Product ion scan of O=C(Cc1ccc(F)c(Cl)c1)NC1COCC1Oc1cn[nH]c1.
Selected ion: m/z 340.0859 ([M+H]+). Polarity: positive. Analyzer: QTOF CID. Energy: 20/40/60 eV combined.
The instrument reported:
big peaks, > 30 % | 143.0064 [C7H5ClF+], 170.0930, 340.0866 [C15H16ClFN3O3+]
mid-size peaks, 5–30 % | 85.0400 [C3H5N2O+], 107.0609 [C6H7N2+], 126.0672, 135.0557 [C7H7N2O+], 152.0822 [C7H10N3O+], 153.0665, 188.0280 [C8H8ClFNO+], 240.0594 [C12H12ClFNO+], 322.0764 [C15H14ClFN3O2+]
